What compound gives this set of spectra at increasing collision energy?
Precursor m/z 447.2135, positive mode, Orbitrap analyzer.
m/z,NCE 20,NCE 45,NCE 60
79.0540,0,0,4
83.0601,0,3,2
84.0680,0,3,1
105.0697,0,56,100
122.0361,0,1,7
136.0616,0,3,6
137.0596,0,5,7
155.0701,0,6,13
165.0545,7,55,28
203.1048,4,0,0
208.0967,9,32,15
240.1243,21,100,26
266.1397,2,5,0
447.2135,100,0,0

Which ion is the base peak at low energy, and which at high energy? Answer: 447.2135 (C24H27N6O3+) and 105.0697 (C8H9+), respectively.
Anyone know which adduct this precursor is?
[M+H]+
Fragmentation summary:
240.1243 C13H14N5+, 208.0967 C11H14NO3+, 165.0545 C9H9O3+, 105.0697 C8H9+
Which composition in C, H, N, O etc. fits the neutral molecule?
C24H26N6O3
Output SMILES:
COc1cc(OC)cc(C(=O)NCCn2ncc3c(NCCc4ccccc4)ncnc32)c1
